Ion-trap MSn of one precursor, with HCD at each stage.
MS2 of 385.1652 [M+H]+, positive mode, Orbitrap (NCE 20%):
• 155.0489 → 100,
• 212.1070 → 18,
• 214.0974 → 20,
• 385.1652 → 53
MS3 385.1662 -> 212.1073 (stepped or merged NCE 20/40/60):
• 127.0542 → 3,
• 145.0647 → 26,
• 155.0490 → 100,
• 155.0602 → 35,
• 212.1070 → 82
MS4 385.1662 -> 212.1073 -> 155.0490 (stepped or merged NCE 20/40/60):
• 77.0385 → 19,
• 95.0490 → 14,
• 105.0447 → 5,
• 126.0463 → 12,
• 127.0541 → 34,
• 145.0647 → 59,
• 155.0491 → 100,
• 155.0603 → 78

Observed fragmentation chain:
C23H21N4O2+ -(C9H7N3O)-> C14H14NO+ -(C3H7N)-> C11H7O+
1. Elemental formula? C23H20N4O2
2. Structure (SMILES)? O=C(NCCCn1nc(-c2ccncc2)ccc1=O)c1ccc2ccccc2c1
